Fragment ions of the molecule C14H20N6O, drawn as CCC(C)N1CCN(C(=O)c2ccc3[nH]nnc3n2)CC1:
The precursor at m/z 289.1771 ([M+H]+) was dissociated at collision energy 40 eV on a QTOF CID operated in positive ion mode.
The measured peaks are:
strong (>30%): 119.0243
medium (5-30%): 190.0733 [C8H8N5O+] 162.0669 91.0290 [C5H3N2+] 87.0920 [C4H11N2+] 150.1034 146.0470 [C6H4N5+] 147.0307 [C6H3N4O+]
weak (<5%): 177.1133 118.0398 188.0822 216.0888 [C10H10N5O+]
